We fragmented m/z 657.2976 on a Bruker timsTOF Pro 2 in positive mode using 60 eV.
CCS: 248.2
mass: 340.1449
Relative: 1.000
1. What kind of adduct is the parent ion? [2M+Na]+
2. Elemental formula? C17H20FN3O2
